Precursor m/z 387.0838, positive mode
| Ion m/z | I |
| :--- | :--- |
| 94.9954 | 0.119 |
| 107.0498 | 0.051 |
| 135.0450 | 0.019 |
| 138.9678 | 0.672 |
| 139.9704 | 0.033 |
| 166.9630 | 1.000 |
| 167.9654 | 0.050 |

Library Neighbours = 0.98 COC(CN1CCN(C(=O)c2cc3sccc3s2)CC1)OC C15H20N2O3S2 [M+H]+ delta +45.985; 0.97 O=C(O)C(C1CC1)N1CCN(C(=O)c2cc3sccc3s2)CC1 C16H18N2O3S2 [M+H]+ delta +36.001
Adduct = [M+H]+
Candidate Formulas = C19H18N2O3S2 (+1.7 ppm), C18H15ClN4O4 (-4.3 ppm), C12H18F3N4O3PS (-6.2 ppm), C11H23Cl2F2N2O4P (+6.4 ppm), C14H16F2N6OS2 (-7.7 ppm); 197 CHNOPSFCl formulas within 10 ppm
Formula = C19H18N2O3S2
Fragments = 166.9630 C7H3OS2+, 138.9678 C6H3S2+, 107.0498 C7H7O+
Smiles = O=C(O)c1ccc(CN2CCN(C(=O)c3cc4sccc4s3)CC2)cc1
Instrument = Bruker timsTOF Pro 2
Collision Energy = 60 eV
Ccs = 199.1
